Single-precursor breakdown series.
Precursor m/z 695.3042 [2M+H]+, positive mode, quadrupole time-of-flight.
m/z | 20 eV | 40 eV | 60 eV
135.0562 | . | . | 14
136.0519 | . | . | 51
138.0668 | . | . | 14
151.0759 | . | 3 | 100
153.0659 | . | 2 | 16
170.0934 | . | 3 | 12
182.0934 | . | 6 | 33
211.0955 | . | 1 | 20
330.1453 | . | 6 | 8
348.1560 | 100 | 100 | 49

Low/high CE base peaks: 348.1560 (C17H22N3O5+) / 151.0759 (C9H11O2+).
{"formula": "C17H21N3O5", "smiles": "[nH]1cc(OC2COCC2NC(=O)COc2ccc(C)cc2OC)cn1"}
